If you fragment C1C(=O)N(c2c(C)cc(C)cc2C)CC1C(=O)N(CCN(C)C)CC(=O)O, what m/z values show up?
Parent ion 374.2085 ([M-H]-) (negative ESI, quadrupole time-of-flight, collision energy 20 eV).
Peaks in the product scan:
{[374.208, 100] (C20H28N3O4-); [330.218, 53] (C19H28N3O2-); [200.108, 17] (C13H14NO-); [228.103, 17] (C14H14NO2-); [183.114, 8] (C9H15N2O2-); [145.098, 7] (C6H13N2O2-); [169.135, 6] (C9H17N2O-); [230.120, 4] (C14H16NO2-); [138.056, 3] (C7H8NO2-); [356.196, 3] (C20H26N3O3-); [124.076, 2] (C7H10NO-); [122.060, 2] (C7H8NO-)}
Collision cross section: 211.2
